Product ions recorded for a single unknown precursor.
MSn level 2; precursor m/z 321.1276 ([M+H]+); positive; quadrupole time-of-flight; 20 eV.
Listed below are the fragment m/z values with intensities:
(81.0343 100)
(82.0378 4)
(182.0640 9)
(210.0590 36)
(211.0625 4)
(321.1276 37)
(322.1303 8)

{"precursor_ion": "C16H21N2O3S+", "fragments": "210.0590 C10H12NO2S+; 182.0640 C9H12NOS+; 81.0343 C5H5O+", "formula": "C16H20N2O3S", "smiles": "CN(Cc1ccco1)C(=O)CSCc1noc2c1CCCC2"}
